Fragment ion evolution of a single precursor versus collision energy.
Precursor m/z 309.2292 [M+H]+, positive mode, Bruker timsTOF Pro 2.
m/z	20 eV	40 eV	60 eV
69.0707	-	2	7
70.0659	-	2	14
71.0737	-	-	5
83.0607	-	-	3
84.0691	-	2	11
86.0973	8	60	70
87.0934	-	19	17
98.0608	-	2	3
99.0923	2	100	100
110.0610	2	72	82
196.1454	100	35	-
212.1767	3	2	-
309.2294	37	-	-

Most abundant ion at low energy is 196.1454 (C10H18N3O+); at high energy it is 99.0923 (C5H11N2+).
Formula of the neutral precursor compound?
C16H28N4O2
Putative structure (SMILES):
o1c(CN2CCN(C(=O)C(N)C(C)(C)C)CC2)nc(C)c1C
